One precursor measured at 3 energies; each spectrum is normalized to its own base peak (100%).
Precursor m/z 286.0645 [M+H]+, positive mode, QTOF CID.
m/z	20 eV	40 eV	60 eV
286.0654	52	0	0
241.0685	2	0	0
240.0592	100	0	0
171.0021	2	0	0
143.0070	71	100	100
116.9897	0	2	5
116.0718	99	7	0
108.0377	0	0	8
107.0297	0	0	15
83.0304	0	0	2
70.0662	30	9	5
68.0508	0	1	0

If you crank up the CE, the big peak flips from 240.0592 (C12H12ClFNO+) to 143.0070 (C7H5ClF+).
{"formula": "C13H13ClFNO3", "smiles": "O=C(O)C1CCCN1C(=O)Cc1c(F)cccc1Cl"}
